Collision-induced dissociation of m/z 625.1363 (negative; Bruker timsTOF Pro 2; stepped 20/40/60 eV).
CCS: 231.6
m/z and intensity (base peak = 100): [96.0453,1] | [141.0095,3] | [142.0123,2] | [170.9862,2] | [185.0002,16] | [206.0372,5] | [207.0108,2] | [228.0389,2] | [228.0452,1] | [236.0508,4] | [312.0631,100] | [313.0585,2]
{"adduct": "[2M-H]-", "formula": "C14H16ClNO5", "smiles": "COc1ccc(Cl)cc1C(=O)N1CCOC(CC(=O)O)C1", "name": "2-[4-(5-chloro-2-methoxybenzoyl)morpholin-2-yl]acetic acid"}
